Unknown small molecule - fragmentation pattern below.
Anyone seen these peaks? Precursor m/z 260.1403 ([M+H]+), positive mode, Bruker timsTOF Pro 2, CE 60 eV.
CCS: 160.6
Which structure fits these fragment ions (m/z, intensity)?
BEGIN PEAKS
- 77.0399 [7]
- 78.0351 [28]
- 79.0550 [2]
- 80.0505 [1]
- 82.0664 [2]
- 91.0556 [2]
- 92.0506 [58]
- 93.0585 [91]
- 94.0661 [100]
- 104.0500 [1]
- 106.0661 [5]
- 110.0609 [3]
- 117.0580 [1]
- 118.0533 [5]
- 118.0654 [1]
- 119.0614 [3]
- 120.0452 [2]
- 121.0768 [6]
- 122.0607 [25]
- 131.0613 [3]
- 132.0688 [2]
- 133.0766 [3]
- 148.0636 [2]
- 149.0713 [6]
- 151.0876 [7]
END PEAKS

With [M+H]+ as the ion type, we get M = 260.1403 - 1.0073 = 259.1330.
13 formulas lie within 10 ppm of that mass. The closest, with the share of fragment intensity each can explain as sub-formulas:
C11H18FN3O3 -0.8 ppm, 92%
C14H17N3O2 +3.7 ppm, 100%
C9H18ClN7 +7.0 ppm, 92%
C7H14FN9O +9.6 ppm, 100%
Parsimony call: C14H17N3O2 (+3.7 ppm, RDBE 8) beats C7H14FN9O, which covers the fragments equally but needs more heteroatom kinds.
Fragment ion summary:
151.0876 C8H11N2O+, loss of C6H7NO
122.0607 C7H8NO+, loss of C7H10N2O
94.0661 C6H8N+, loss of C8H10N2O2
93.0585 C6H7N+, loss of C8H11N2O2
92.0506 C6H6N+, loss of C8H12N2O2
78.0351 C5H4N+, loss of C9H14N2O2
77.0399 C6H5+, loss of C8H13N3O2
Here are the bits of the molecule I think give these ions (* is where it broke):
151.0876 *N(C)C(=O)c1ccc(C)nc1
122.0607 *C(=O)c1ccc(C)nc1
94.0661 *c1ccc(C)nc1
93.0585 *c1ccc(C)nc1
Pretty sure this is c1(C)onc(C)c1CN(C)C(=O)c1ccc(C)nc1 - formula checks out as C14H17N3O2.
